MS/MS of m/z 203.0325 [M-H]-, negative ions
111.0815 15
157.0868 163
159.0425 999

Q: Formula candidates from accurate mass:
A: C9H7F3O2 (-0.2 ppm), C7H4N6O2 (+1.0 ppm), C7H12N2OS2 (+3.3 ppm)
Q: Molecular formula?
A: C9H7F3O2
Q: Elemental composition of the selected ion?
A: C9H6F3O2-
Q: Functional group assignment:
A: carboxylic acid; benzene ring; trifluoromethyl
Q: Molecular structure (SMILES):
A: O=C(O)Cc1ccc(C(F)(F)F)cc1
Q: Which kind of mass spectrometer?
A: Orbitrap ID-X
Q: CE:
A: NCE 20
